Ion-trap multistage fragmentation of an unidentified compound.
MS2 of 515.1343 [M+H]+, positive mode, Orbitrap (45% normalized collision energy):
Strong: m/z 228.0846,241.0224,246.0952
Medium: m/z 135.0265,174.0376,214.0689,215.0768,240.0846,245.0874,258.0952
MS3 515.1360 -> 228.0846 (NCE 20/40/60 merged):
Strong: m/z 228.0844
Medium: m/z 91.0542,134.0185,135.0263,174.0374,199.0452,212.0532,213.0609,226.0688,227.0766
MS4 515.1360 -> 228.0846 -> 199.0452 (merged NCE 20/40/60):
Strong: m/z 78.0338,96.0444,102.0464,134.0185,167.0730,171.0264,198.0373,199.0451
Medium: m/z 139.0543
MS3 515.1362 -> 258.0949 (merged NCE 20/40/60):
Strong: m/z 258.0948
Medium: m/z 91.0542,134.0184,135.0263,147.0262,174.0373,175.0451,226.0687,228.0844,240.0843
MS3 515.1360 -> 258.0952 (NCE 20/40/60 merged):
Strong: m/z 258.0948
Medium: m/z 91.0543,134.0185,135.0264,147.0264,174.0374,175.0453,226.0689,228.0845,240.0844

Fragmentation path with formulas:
C25H22F3N4O3S+ -(C10H6F3N3O2)-> C15H16NOS+
C25H22F3N4O3S+ -(C10H6F3N3O2)-> C15H16NOS+
{"formula": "C25H21F3N4O3S", "class": "Azoles / Oxadiazoles", "smiles": "O=C(NCC1(c2nc(-c3ccccc3)cs2)CCOCC1)c1cccc(-c2noc(C(F)(F)F)n2)c1"}
